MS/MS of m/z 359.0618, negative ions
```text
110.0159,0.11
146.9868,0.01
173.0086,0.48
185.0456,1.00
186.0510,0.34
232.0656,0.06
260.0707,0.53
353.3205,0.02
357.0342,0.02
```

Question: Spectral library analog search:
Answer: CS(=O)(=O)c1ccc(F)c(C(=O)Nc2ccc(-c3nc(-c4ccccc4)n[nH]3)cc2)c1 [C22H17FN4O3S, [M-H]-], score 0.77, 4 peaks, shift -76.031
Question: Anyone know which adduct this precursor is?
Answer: [M-H]-
Question: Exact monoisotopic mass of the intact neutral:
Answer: 360.0692
Question: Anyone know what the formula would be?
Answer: C16H13FN4O3S
Question: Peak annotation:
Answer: 185.0456 C9H5N4O-, 173.0086 C7H6FO2S-
Question: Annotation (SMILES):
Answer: CS(=O)(=O)c1ccc(F)c(C(=O)Nc2cccc(-c3nnc[nH]3)c2)c1
Question: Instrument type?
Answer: Bruker timsTOF Pro 2
Question: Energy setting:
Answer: 40 eV
Question: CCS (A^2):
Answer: 199.2
